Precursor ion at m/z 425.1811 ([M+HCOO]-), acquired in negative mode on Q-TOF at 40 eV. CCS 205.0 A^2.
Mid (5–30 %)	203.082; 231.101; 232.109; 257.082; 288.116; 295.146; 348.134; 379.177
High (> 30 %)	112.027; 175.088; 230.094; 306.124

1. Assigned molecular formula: C21H24N4O3
2. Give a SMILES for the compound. CNC(=O)CN(Cc1ccccc1)C(=O)c1ccc2c(c1)NC(=O)CCN2C
